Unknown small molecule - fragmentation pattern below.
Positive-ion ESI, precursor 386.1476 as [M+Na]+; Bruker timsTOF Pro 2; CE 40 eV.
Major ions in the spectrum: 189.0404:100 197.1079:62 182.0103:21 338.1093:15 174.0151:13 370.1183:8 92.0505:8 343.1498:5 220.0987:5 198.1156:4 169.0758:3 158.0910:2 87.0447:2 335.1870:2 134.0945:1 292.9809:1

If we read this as [M+Na]+, the neutral should be 386.1476 - 22.9892 = 363.1584 Da.
Got 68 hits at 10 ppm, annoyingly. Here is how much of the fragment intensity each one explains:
C21H21N3O3 +0.2 ppm, 97%
C13H25N5O5S +2.0 ppm, 93%
C18H22FN3O4 -2.9 ppm, 99%
C11H22FN9O2S -4.8 ppm, 94%
Result: C21H21N3O3 (+0.2 ppm, RDBE 13). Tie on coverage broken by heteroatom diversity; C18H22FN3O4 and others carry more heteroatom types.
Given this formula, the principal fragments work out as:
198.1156 C13H14N2+, loss of C8H7NNaO3
197.1079 C13H13N2+, loss of C8H8NNaO3
189.0404 C11H6N2Na+, loss of C10H15NO3
174.0151 C7H5NNaO3+, loss of C14H16N2
92.0505 C6H6N+, loss of C15H15N2NaO3
Matched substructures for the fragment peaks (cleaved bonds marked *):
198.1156 *Cc1nn(-c2ccccc2)c2c1CCC2
197.1079 *Cc1nn(-c2ccccc2)c2c1CCC2
174.0151 *Oc1cccc(C(N)=O)c1O*
Compound: COc1cccc(C(N)=O)c1OCc1nn(-c2ccccc2)c2c1CCC2; Formula: C21H21N3O3
